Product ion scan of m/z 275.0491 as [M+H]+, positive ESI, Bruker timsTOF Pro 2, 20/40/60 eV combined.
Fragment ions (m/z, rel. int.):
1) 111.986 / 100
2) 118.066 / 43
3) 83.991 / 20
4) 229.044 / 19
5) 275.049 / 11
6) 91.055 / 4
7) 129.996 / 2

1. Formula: C13H10N2O3S
2. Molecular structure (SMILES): O=C(O)C1CN(C(=O)c2cscn2)c2ccccc21
3. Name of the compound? 1-(1,3-thiazole-4-carbonyl)-2,3-dihydro-1H-indole-3-carboxylic acid
